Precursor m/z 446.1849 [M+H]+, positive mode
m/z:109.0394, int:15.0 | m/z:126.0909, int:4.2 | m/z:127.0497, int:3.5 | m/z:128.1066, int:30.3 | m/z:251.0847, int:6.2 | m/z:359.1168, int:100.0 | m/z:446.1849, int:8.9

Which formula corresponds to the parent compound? C21H27N5O4S
Assign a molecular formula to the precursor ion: C21H28N5O4S+
Can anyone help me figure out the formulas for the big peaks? 359.1168 C17H19N4O3S+; 251.0847 C12H15N2O2S+; 128.1066 C7H14NO+; 126.0909 C7H12NO+; 109.0394 C5H5N2O+
Neutral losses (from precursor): C4H9NO (morpholine) to 359.1168
Putative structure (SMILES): COc1ccc(OC)c2sc(N(CCCN3CCOCC3)C(=O)c3ccn(C)n3)nc12
Instrument: Orbitrap ID-X
Collision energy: NCE 30
